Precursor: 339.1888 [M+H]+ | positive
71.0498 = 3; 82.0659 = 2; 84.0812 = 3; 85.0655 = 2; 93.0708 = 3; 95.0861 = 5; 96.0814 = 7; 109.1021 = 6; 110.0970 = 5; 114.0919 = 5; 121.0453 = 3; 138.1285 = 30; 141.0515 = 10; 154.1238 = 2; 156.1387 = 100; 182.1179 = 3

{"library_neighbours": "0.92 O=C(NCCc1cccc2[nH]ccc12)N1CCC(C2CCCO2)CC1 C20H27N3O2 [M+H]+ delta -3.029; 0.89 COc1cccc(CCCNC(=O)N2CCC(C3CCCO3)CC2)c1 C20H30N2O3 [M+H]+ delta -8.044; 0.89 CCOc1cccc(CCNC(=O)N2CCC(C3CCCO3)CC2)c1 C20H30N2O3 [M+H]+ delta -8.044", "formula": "C18H24F2N2O2", "fragments": "156.1387 C9H18NO+, 141.0515 C8H7F2+, 138.1285 C9H16N+, 114.0919 C6H12NO+, 110.0970 C7H12N+, 109.1021 C8H13+, 96.0814 C6H10N+, 95.0861 C7H11+", "smiles": "O=C(NCCc1cc(F)ccc1F)N1CCC(C2CCCO2)CC1", "instrument": "Bruker timsTOF Pro 2", "collision_energy": "40 eV", "ccs": "177.1"}
